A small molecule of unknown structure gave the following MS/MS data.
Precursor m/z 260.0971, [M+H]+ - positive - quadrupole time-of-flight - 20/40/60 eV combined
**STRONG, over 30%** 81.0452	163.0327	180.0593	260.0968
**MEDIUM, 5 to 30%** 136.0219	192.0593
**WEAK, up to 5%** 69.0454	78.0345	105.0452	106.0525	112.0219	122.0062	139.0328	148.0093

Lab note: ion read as [M+H]+, so M = 260.0971 - 1.0073 = 259.0898 Da.
Accurate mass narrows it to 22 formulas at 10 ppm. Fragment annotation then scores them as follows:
C7H16F2N3O3P +0.3 ppm, 54%
C9H14FN5OS -1.9 ppm, 99%
C12H13N5S +2.5 ppm, 99%
C11H15ClFN3O +4.1 ppm, 93%
C11H18ClN3S -4.5 ppm, 75%
Parsimony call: C12H13N5S (+2.5 ppm, RDBE 9) beats C9H14FN5OS, which covers the fragments equally but needs more heteroatom kinds.
Peak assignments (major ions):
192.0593 C9H10N3S+, loss of C3H4N2
180.0593 C8H10N3S+, loss of C4H4N2
163.0327 C8H7N2S+, loss of C4H7N3
81.0452 C4H5N2+, loss of C8H9N3S
Explained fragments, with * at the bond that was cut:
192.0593 *CNc1nc(C)nc2scc(C)c12
180.0593 *Nc1nc(C)nc2scc(C)c12
163.0327 *c1nc(C)nc2scc(C)c12
81.0452 *Cc1ncc[nH]1
Assigned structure Cc1nc(NCc2ncc[nH]2)c2c(C)csc2n1; molecular formula C12H13N5S.
Isomers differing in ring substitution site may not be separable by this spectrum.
